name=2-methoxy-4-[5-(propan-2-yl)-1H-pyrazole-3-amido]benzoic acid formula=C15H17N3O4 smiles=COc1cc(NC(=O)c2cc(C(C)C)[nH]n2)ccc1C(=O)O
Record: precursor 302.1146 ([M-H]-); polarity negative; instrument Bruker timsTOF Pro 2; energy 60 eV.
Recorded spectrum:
242.0905 39
226.0610 88
199.0389 129
171.0406 22
159.0197 178
134.0249 176
131.0372 83
122.0611 84
109.0783 145
107.0381 999
94.0541 48
93.0454 39
Ion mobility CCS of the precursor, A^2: 176.9
